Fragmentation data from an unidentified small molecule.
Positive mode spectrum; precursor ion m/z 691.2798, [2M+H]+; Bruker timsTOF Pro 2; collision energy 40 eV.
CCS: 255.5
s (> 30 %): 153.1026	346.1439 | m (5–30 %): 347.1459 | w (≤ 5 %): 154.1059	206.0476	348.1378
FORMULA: C17H20ClN5O
SMILES: Cn1c(CN2CCCC3C(=O)NCC32)nnc1-c1ccc(Cl)cc1
